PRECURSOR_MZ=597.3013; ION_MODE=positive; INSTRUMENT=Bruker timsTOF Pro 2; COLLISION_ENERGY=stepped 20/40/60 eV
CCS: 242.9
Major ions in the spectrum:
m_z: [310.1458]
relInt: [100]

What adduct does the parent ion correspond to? [2M+Na]+
Suggest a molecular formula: C14H25NO3S
